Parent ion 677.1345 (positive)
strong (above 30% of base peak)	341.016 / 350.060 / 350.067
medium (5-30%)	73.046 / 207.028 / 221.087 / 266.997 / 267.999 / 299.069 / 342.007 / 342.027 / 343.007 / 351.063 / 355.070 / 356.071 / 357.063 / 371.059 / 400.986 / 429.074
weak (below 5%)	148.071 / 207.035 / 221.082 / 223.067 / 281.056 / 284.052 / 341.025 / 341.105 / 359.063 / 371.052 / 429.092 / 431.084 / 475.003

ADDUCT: [2M+Na]+
FORMULA: C15H15F2NO3S
SMILES: Cc1cc(F)c(S(=O)(=O)NCc2cccc(CO)c2)cc1F
INSTRUMENT: Bruker timsTOF Pro 2
COLLISION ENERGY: 40 eV
CCS: 241.0
